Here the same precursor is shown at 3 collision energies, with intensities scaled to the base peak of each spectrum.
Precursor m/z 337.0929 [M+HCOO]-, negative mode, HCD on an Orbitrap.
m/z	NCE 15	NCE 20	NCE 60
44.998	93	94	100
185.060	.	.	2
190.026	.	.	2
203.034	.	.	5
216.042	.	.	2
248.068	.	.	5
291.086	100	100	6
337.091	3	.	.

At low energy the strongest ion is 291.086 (C15H15O6-), but at high energy 44.998 (CHO2-) outgrows it.
FORMULA: C15H16O6
CLASS: 2-benzopyrans
NAME: Altenuene
SMILES: OC1C=C2c3cc(OC)cc(O)c3C(=O)OC2(C)CC1O
MAIN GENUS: Alternaria
